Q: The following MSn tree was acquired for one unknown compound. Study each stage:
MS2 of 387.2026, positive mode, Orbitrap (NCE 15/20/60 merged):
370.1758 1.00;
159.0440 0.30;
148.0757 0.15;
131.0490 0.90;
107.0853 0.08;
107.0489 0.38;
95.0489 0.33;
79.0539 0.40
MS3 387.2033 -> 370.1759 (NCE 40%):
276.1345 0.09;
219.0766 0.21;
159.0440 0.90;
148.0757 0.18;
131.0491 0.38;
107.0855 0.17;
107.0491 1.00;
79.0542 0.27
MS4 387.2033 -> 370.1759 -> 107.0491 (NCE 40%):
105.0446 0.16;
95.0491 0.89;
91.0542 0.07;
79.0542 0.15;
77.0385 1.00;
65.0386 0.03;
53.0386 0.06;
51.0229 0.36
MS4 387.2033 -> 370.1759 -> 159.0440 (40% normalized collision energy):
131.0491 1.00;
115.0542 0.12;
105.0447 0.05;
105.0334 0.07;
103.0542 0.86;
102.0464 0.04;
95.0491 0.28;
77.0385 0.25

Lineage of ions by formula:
C20H27N4O4+ -(H3N)-> C20H24N3O4+ -(C13H17N3O3)-> C7H7O+
C20H27N4O4+ -(H3N)-> C20H24N3O4+ -(C10H17N3O2)-> C10H7O2+
Question: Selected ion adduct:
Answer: [M+NH4]+
Question: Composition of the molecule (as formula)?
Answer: C20H23N3O4
Question: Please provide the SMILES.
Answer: N#CC1(CCCN2C(=O)NC3(CCOc4ccccc43)C2=O)CCOCC1
